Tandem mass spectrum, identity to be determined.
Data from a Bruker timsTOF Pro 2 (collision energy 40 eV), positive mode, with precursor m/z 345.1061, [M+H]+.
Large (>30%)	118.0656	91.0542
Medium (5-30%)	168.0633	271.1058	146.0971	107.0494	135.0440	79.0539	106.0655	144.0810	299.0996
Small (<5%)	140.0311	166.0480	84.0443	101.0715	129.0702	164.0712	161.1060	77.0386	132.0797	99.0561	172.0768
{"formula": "C15H15F3N2O4", "smiles": "c1ccccc1C(C(=O)O)N1CCC(NC(=O)CC(F)(F)F)C1=O"}
